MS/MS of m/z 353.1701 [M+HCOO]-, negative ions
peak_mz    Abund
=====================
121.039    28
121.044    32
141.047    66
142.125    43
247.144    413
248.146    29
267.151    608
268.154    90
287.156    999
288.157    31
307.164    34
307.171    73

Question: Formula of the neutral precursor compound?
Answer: C14H23F3N2O2
Question: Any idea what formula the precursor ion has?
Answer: C15H24F3N2O4-
Question: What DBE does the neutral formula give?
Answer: 3
Question: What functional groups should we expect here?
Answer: amide; pyrrolidine; trifluoromethyl
Question: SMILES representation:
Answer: CC(CC(=O)N1CC(C(N)=O)C(C(F)(F)F)C1)C(C)(C)C
Question: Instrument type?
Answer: Bruker timsTOF Pro 2
Question: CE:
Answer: 20 eV
Question: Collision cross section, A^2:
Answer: 178.7
